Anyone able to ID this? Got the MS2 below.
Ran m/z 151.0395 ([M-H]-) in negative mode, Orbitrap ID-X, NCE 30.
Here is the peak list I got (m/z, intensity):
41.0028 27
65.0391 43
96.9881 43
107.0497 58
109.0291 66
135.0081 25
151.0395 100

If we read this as [M-H]-, the neutral should be 151.0395 + 1.0073 = 152.0468 Da.
Neutral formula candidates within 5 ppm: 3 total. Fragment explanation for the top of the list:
C3H9ClN4O +1.9 ppm, 35%
C6H10F2S -2.3 ppm, 26%
C8H8O3 -3.7 ppm, 84%
Discriminating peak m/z 107.0497: C8H8O3 explains as C7H7O-; C3H9ClN4O has no candidate.
We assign C8H8O3, which fits the MS/MS peaks best (-3.7 ppm; RDBE = 5).
Assign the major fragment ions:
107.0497 C7H7O-, loss of carbon dioxide (CO2)
41.0028 C2HO-, loss of C6H6O2
Rough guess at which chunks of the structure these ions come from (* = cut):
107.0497 *C(O)c1ccccc1
Classification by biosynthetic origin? Shikimates and Phenylpropanoids / Phenylpropanoids (C6-C3)
Which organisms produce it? Pisolithus tinctorius, Pisolithus arhizus, Prunus zippeliana, Prunus persica and 2 more
Answer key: mandelic acid (C8H8O3); SMILES O=C(O)C(O)c1ccccc1
